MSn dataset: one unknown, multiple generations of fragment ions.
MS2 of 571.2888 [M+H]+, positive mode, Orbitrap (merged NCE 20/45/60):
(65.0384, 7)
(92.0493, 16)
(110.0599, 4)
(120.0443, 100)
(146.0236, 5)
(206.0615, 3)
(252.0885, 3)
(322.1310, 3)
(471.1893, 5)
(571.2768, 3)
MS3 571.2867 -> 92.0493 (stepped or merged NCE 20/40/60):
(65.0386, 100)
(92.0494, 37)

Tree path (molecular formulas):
C29H35N10O3+ -(C23H29N9O3)-> C6H6N+
1. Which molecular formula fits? C29H34N10O3
2. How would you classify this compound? N-phenylureas
3. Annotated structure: CCn1nnc2c(N3CCOCC3)nc(-c3ccc(NC(=O)Nc4ccc(C(=O)N5CCN(C)CC5)cc4)cc3)nc21
